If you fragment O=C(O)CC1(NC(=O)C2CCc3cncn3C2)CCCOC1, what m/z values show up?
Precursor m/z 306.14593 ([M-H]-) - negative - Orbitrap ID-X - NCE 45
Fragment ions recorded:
{41.99809 = 52.7 CNO-; 59.01333 = 3.4 C2H3O2-; 80.03753 = 2.2 C4H4N2-; 93.04532 = 7.2 C5H5N2-; 121.07661 = 25.9 C7H9N2-; 134.07185 = 3.5 C7H8N3-; 135.05582 = 3.5 C7H7N2O-; 141.05519 = 7.2 C7H9O3-; 146.07185 = 9.3 C8H8N3-; 158.08166 = 22.9 C7H12NO3-; 164.08228 = 100.0 C8H10N3O-}
